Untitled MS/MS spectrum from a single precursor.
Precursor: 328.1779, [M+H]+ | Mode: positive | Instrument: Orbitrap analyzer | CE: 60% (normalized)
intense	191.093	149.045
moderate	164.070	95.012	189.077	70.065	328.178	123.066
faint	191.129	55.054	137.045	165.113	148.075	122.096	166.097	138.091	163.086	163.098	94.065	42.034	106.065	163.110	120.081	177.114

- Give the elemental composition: C17H21N5O2
- Annotation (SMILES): COc1ccc(C)cc1NC(=O)Nc1cnc(N2CCCC2)nc1
